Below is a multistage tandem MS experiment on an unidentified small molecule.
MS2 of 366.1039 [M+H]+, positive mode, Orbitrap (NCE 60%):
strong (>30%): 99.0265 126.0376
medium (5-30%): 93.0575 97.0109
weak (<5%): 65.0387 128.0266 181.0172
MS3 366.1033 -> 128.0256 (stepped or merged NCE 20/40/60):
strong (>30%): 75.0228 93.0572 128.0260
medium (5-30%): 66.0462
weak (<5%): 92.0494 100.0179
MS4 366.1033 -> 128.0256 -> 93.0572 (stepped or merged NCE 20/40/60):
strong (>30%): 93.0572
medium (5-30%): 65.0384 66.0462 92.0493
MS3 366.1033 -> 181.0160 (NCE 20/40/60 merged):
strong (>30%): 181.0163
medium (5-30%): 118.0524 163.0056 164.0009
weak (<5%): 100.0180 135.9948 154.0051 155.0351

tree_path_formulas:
C17H21ClN3O2S+ -(C11H14N2O2S)-> C6H7ClN+ -(Cl)-> C6H7N+
C17H21ClN3O2S+ -(C9H15NOS)-> C8H6ClN2O+
Formula: C17H20ClN3O2S
Smiles: O=C(NCC(c1cccs1)N1CCOCC1)Nc1cccc(Cl)c1
